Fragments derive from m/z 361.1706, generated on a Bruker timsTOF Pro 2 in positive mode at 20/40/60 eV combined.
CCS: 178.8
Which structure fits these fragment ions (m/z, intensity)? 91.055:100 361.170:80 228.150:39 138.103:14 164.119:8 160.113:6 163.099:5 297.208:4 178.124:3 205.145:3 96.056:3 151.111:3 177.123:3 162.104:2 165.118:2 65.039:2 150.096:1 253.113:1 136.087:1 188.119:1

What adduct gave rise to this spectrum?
[M+H]+
Neutral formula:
C18H24N4O2S
Notes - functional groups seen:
sulfonamide, benzene ring, pyrrolidine
Structure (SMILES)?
O=S(=O)(Cc1ccccc1)N1CCCC1c1nnc2n1CCCCC2
